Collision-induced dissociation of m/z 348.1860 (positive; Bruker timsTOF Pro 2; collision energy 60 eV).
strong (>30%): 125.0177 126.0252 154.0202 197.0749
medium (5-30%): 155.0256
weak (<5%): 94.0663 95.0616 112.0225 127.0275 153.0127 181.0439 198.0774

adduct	[M+H]+
formula	C17H25N5OS
smiles	Cc1nc(CC(C)C)c(NC(=O)N2CCC(c3cnn(C)c3)C2)s1
name	3-(1-methyl-1H-pyrazol-4-yl)-N-[2-methyl-4-(2-methylpropyl)-1,3-thiazol-5-yl]pyrrolidine-1-carboxamide
